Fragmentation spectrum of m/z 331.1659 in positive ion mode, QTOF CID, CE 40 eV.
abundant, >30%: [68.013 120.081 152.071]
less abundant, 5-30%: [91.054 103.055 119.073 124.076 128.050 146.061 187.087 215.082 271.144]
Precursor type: [M+H]+. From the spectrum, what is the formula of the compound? C18H22N2O4. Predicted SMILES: CCC(C)c1cc(C(=O)NC(Cc2ccccc2)C(=O)OC)on1.
